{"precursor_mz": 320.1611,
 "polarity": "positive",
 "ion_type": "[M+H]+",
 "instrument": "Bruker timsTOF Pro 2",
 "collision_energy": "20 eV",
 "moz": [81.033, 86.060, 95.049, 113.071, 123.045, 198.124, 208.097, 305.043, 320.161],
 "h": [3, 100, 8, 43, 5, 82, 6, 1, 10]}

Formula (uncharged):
C16H21N3O4
Assign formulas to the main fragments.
208.097 C11H14NO3+, 198.124 C9H16N3O2+, 123.045 C7H7O2+, 113.071 C5H9N2O+, 95.049 C6H7O+, 86.060 C4H8NO+
Compound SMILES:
CC(C)c1nnc(C2COCCN2C(=O)CCc2ccoc2)o1
